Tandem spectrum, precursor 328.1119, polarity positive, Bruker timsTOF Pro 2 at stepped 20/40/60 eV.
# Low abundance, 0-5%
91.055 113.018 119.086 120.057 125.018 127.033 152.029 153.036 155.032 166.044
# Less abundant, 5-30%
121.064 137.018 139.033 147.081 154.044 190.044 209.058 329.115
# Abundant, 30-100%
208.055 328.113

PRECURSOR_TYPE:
[M+H]+
Formula:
C17H17N3O2S
Give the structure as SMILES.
Cc1ccc2c(c1)CCC(c1nc(-c3c(C)nsc3C)no1)O2
